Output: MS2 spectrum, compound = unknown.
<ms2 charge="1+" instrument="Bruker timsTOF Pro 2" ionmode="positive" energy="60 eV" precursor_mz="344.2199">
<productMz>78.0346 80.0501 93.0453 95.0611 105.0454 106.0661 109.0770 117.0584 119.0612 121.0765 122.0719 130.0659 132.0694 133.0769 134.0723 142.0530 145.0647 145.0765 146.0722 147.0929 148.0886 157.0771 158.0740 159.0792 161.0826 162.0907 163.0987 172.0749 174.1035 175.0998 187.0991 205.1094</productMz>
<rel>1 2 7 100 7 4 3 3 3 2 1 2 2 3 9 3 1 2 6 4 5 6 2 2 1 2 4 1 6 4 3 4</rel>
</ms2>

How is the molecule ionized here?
[M+H]+
So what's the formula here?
C17H25N7O
Any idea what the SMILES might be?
CNC(=O)c1nc(C)c(C)c(N2CCC(NCc3ccn(C)n3)C2)n1
